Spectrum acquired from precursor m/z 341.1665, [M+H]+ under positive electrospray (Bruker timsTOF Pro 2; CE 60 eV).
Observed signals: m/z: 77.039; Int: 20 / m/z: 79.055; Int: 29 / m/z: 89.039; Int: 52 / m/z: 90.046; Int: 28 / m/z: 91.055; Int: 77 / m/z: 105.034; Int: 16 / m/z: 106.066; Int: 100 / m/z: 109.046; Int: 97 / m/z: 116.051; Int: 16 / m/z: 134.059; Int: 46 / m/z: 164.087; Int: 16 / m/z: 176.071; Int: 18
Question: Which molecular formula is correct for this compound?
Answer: C20H21FN2O2
Question: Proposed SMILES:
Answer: CC(=O)NCc1ccc(C(=O)N2CCCC2c2cccc(F)c2)cc1
Question: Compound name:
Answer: N-({4-[2-(3-fluorophenyl)pyrrolidine-1-carbonyl]phenyl}methyl)acetamide
